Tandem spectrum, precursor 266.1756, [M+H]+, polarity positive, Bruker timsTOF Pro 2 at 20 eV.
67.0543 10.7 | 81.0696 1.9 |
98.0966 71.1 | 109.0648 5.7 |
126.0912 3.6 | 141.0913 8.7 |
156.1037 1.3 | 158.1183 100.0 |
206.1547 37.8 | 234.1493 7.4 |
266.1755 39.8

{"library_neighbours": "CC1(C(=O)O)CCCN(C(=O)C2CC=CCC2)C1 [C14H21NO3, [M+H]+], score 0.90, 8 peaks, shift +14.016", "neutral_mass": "265.1678", "candidate_formulas": "C8H23N7OS (-0.6 ppm), C15H23NO3 (+2.0 ppm), C12H24FNO4 (-2.3 ppm), C13H25F2NS (+2.8 ppm), C10H24ClN5O (+5.2 ppm); 8 CHNOPSFCl formulas within 10 ppm", "formula": "C15H23NO3", "fragments": "206.1547 C13H20NO+; 158.1183 C8H16NO2+; 98.0966 C6H12N+", "smiles": "COC(=O)C1(NC(=O)CC2C=CCC2)CCCCC1", "name": "methyl 1-[2-(cyclopent-2-en-1-yl)acetamido]cyclohexane-1-carboxylate"}
